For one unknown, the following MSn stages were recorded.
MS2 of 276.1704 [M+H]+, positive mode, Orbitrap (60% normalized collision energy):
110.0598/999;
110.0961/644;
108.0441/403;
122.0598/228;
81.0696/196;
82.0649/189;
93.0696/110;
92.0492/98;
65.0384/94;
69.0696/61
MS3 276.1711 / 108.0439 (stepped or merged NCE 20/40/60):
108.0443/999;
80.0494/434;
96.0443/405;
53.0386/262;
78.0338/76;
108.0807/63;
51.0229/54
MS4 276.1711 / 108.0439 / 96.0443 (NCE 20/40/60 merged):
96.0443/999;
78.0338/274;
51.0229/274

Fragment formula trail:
C15H22N3O2+, minus C9H16N2O gives C6H6NO+, minus C gives C5H6NO+
Q: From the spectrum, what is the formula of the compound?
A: C15H21N3O2
Q: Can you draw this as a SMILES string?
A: O=C(COCc1ccccn1)NC12CCCC1NCC2
